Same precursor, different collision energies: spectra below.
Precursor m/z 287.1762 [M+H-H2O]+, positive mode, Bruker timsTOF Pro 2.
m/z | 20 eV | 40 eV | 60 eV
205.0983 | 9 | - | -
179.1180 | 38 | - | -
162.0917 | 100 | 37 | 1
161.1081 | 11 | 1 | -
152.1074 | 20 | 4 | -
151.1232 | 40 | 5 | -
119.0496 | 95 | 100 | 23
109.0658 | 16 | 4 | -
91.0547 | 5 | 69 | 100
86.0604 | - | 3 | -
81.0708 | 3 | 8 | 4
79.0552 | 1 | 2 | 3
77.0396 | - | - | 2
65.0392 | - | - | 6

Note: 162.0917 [C10H12NO+] is the top peak at low CE, replaced by 91.0547 [C7H7+] once the energy is high.
{"fragments": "179.1180 C10H15N2O+; 162.0917 C10H12NO+; 161.1081 C10H13N2+; 152.1074 C9H14NO+; 151.1232 C9H15N2+; 119.0496 C8H7O+; 109.0658 C7H9O+; 91.0547 C7H7+", "formula": "C17H24N2O3", "smiles": "N(CCNC(=O)c1cccc(C)c1)C(=O)CC1(O)CCCC1"}
